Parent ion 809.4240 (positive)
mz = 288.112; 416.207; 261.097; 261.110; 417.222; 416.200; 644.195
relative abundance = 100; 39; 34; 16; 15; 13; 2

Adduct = [2M+Na]+
Formula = C22H27N5O2
Fragments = 416.207 C22H27N5NaO2+
Smiles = CCN(CC)Cc1nc(C2(NC(=O)c3ccc4ccccc4n3)CCCC2)no1
Instrument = Bruker timsTOF Pro 2
Collision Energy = 60 eV
Ccs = 266.1
